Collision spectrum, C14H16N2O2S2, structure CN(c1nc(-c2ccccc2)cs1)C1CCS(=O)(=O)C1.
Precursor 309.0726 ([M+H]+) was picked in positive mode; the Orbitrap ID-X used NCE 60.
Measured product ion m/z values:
217.0796 ... 19
215.0639 ... 34
191.0638 ... 83
190.0560 ... 42
189.0482 ... 15
176.0403 ... 29
162.0373 ... 100
161.0295 ... 18
150.0372 ... 50
135.0263 ... 43
119.0162 ... 95
91.0542 ... 19
